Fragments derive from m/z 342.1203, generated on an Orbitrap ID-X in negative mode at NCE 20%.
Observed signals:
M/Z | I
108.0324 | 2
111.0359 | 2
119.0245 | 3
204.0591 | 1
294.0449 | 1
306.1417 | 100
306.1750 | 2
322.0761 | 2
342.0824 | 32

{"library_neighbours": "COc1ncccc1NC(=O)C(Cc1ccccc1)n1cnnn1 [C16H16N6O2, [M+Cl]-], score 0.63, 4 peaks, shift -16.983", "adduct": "[M+Cl]-", "candidate_formulas": "C13H20F3N3O2 (+0.4 ppm), C10H21F4N3O3 (-3.3 ppm), C16H19F2N3O (+4.2 ppm); 12 CHNOPSFCl formulas within 5 ppm", "formula": "C16H19F2N3O"}
